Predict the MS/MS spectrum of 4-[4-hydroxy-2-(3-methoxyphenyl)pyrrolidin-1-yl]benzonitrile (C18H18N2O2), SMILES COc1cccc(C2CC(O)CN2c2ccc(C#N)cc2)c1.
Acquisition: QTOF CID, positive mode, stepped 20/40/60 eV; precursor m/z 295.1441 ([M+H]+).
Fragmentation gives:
89.039: 7.4 [C7H5+]
91.055: 10.1 [C7H7+]
102.035: 11.3 [C7H4N+]
115.055: 23.5 [C9H7+]
116.055: 48.8
117.064: 7.3
119.060: 9.4 [C7H7N2+]
121.065: 8.5 [C8H9O+]
127.055: 23.6 [C10H7+]
128.061: 14.7 [C10H8+]
131.061: 21.4 [C8H7N2+]
142.055: 6.7
143.060: 24.8 [C9H7N2+]
144.057: 90.4 [C10H8O+]
147.081: 7.5 [C10H11O+]
155.061: 15.0 [C10H7N2+]
159.081: 100.0 [C11H11O+]
161.071: 12.5 [C9H9N2O+]
277.134: 52.4 [C18H17N2O+]
295.145: 7.9 [C18H19N2O2+]
